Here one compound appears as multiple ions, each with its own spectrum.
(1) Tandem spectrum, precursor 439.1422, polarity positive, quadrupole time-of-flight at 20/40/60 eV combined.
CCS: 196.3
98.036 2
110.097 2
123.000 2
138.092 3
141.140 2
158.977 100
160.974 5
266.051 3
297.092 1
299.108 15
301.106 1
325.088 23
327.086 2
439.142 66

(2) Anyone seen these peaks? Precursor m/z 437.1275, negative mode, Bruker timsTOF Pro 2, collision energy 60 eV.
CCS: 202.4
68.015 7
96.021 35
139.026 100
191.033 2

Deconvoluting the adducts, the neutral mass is 438.1349 from 439.1422 as [M+H]+, 438.1348 from 437.1275 as [M-H]-.
1. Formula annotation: C19H24Cl2N6O2
2. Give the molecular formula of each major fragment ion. from the [M-H]- precursor, 139.026 C4H3N4O2-, 96.021 C3H2N3O-, 68.015 C3H2NO-
3. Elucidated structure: O=C(NCc1n[nH]c(=O)[nH]1)N1CCCC2(CCN(Cc3ccc(Cl)c(Cl)c3)C2)C1
